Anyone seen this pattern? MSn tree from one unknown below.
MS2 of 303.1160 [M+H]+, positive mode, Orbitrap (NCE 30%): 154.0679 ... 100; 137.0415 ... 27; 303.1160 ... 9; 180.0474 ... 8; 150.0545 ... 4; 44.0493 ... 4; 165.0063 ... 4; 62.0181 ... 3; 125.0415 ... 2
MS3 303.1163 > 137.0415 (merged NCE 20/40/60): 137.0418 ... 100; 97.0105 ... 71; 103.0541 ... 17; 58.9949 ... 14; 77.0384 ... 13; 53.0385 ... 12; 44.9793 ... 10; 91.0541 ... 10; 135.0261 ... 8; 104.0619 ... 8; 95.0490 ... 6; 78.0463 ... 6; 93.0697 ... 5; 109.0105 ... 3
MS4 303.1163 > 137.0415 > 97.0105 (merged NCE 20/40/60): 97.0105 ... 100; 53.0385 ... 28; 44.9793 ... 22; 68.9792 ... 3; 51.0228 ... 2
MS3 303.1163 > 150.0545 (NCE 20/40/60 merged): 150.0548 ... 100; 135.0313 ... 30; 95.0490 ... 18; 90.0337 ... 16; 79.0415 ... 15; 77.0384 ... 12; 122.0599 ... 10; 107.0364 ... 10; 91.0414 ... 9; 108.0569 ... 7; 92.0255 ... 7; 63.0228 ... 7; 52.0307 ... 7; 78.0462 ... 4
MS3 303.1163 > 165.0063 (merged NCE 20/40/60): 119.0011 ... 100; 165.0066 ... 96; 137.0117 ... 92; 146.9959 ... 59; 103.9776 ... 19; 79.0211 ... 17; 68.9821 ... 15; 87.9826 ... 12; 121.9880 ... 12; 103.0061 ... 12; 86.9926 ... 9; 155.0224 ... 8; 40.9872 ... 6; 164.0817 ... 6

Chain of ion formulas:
C16H19N2O2S+ -(C8H10N2O2)-> C8H9S+ -(C3H4)-> C5H5S+
C16H19N2O2S+ -(C8H11NS)-> C8H8NO2+
formula: C16H18N2O2S
smiles: COc1cccc(NC(=O)N2CCC(c3cccs3)C2)c1
